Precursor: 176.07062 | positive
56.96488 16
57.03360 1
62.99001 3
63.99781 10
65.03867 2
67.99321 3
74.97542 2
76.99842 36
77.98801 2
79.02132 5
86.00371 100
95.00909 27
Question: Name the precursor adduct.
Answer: [M+H-H2O]+
Question: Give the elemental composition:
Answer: C10H11NO3
Question: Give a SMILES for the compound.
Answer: c1(NC(=O)CC)cccc(C(=O)O)c1
Question: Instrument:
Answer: Orbitrap ID-X
Question: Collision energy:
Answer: NCE 60%
